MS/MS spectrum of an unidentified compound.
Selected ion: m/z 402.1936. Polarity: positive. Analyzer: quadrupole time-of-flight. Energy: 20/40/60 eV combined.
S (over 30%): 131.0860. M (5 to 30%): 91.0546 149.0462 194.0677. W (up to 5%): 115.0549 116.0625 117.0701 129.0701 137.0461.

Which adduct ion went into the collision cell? [M+H]+. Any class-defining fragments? 91.0546 = benzyl/tropylium. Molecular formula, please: C23H23N5O2. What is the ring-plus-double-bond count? 15. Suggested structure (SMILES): c1cccc(C(CCCc2ccccc2)NC(=O)Cn2[nH]cc3c(=O)ncnc2-3)c1.
